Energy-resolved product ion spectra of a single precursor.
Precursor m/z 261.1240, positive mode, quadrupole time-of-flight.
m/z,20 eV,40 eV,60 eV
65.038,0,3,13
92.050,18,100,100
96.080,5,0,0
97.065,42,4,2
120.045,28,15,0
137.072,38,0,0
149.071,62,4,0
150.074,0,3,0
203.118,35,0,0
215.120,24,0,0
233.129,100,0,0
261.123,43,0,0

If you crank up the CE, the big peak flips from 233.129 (C13H17N2O2+) to 92.050 (C6H6N+).
adduct	[M+H-H2O]+
fragments	233.129 C13H17N2O2+; 215.120 C13H15N2O+; 203.118 C12H15N2O+; 149.071 C8H9N2O+; 137.072 C7H9N2O+; 120.045 C7H6NO+; 97.065 C6H9O+; 92.050 C6H6N+
formula	C14H18N2O4
smiles	Cc1cccc(C(=O)NCC2(C(=O)O)CCOCC2)n1
